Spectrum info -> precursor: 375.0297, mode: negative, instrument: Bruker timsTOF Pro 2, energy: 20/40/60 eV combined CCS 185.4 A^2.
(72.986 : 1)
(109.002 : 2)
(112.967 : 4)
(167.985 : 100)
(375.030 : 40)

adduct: [M-H]-
neutral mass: 376.0372
formula: C14H12ClF3N4OS
fragments: 167.985 C3HF3N3S-
smiles: O=C(Nc1nnc(C(F)(F)F)s1)NC(c1ccc(Cl)cc1)C1CC1
